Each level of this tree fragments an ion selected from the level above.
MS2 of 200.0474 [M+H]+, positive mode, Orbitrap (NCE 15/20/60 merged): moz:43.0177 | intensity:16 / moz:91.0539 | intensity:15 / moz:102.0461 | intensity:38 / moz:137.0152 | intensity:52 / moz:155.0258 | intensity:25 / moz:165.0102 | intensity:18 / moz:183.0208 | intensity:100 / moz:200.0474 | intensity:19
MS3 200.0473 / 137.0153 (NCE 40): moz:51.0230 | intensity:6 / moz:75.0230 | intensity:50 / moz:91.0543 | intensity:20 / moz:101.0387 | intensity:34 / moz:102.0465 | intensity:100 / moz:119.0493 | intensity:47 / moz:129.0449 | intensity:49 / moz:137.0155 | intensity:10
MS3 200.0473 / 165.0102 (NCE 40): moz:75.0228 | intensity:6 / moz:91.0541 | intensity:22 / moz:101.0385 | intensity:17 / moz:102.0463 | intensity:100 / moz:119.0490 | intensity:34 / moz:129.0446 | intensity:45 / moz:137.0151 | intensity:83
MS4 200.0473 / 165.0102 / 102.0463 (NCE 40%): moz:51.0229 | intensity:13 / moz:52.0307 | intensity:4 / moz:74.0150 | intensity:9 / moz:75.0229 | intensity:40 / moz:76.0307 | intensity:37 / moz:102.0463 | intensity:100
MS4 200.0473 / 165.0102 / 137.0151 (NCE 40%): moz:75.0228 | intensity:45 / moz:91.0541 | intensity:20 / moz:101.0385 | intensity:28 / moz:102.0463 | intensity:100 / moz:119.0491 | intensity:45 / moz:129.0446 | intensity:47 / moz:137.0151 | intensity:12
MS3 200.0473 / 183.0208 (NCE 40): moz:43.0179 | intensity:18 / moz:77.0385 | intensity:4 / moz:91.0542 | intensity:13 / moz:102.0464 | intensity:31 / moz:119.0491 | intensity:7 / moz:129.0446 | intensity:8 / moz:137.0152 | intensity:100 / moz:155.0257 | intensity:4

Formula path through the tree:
C9H11ClNO2+, minus CH5NO2 gives C8H6Cl+
C9H11ClNO2+, minus H5NO gives C9H6ClO+, minus CClO gives C8H6+
C9H11ClNO2+, minus H5NO gives C9H6ClO+, minus CO gives C8H6Cl+
C9H11ClNO2+, minus H3N gives C9H8ClO2+
Question: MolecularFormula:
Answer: C9H10ClNO2
Question: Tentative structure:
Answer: CC(N)(C(=O)O)c1ccccc1Cl
